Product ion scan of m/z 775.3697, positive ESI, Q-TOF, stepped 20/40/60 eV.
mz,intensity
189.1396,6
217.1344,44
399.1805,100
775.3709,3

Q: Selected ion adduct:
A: [2M+Na]+
Q: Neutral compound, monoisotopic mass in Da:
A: 376.1899
Q: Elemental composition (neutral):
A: C22H24N4O2
Q: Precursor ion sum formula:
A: C44H48N8NaO4+
Q: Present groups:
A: lactam; tertiary amine; benzene ring
Q: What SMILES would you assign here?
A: Cc1ccccc1-c1nc(CN(C)C2CCN(Cc3ccccc3)C2=O)no1
